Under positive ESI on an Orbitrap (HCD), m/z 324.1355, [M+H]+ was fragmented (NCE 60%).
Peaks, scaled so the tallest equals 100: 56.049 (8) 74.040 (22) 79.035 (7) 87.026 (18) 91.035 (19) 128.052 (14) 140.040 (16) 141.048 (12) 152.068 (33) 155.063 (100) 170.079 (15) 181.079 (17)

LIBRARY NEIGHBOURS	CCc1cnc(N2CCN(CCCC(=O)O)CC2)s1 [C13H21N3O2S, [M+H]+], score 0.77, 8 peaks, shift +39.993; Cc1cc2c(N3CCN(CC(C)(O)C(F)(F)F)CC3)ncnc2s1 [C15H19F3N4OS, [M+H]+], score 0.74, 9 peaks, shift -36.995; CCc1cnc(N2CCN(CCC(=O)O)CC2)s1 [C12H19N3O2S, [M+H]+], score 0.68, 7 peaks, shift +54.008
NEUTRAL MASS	323.1279
CANDIDATE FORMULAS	C7H20ClF2N7O3 (-0.6 ppm), C13H20F3N3OS (+0.9 ppm), C11H17N9OS (+1.7 ppm), C17H22ClNO3 (-1.8 ppm), C11H22F4NO3P (+2.7 ppm); 23 CHNOPSFCl formulas within 5 ppm
FORMULA	C13H20F3N3OS
FRAGMENTS	155.063 C7H11N2S+; 152.068 C6H9F3N+; 91.035 C4H5F2+
SMILES	CCc1cnc(N2CCN(CC(C)(O)C(F)(F)F)CC2)s1
